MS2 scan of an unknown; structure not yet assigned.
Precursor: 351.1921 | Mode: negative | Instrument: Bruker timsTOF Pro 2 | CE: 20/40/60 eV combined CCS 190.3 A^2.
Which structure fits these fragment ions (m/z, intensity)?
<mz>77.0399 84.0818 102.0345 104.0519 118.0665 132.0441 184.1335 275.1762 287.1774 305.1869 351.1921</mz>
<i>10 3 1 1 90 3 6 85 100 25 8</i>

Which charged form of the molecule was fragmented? [M+HCOO]-. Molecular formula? C17H26N2O3. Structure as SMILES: CC1(C)CC(NC(=O)NC(CO)c2ccccc2)C(C)(C)O1.
